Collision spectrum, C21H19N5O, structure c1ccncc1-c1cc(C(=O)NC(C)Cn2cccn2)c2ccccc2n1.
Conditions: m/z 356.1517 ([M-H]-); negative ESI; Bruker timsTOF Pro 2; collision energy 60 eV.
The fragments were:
67.030 130 C3H3N2-
101.041 27
103.029 181
204.069 999 C14H8N2-
Collision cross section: 195.1
